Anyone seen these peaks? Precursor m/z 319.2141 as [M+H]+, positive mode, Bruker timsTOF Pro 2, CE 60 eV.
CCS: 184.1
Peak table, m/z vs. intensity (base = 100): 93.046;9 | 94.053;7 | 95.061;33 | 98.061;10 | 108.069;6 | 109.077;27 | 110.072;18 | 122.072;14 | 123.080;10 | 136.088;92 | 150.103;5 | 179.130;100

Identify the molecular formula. C17H26N4O2. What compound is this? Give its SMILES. Cc1nccc(N2CCN(C(=O)C(O)C3CCCCC3)CC2)n1.
